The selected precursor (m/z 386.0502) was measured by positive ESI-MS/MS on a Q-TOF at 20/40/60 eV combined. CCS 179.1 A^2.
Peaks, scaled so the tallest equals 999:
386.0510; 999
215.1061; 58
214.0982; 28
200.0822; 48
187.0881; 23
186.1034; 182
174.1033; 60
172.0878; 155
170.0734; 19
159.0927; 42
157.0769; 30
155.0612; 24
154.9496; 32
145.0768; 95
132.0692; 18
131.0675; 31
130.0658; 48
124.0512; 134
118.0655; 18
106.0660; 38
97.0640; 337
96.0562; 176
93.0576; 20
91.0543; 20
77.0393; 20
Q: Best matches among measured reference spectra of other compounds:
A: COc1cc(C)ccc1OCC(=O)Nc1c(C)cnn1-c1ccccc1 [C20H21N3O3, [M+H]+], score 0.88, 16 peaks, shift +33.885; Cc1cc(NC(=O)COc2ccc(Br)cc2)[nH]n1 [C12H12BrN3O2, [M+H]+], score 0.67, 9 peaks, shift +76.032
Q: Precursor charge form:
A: [M+H]+
Q: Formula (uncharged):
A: C18H16BrN3O2
Q: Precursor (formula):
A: C18H17BrN3O2+
Q: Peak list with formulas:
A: 186.1034 C11H12N3+, 172.0878 C10H10N3+, 145.0768 C9H9N2+, 124.0512 C5H6N3O+, 96.0562 C4H6N3+
Q: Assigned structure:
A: c1nn(-c2ccccc2)c(NC(=O)COc2ccc(Br)cc2)c1C
